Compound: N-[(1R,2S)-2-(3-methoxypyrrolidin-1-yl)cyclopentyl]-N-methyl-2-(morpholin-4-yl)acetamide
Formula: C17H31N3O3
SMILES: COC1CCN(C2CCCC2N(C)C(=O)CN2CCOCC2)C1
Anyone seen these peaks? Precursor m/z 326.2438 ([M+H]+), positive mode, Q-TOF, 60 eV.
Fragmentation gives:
70.0654:8[C4H8N+] 72.0811:3[C4H10N+] 98.0970:3[C6H12N+] 100.0763:100[C5H10NO+] 126.0920:7[C7H12NO+]
